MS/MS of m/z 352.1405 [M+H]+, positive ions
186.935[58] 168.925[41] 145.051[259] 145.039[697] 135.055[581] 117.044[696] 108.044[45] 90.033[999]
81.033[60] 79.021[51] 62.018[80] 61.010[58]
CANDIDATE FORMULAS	C18H17N5O3 (+0.2 ppm), C11H23F2NO9 (-2.5 ppm), C15H18FN5O4 (-3.0 ppm), C15H23F2NO4S (+4.7 ppm); 32 CHNOPSFCl formulas within 5 ppm
FORMULA	C18H17N5O3
FRAGMENTS	145.051 C7H5N4+, 90.033 C6H4N+
SMILES	COC(=O)C(Cc1ccccc1)NC(=O)c1cccc(-n2cnnn2)c1
INSTRUMENT	Orbitrap ID-X
COLLISION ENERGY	60% (normalized)
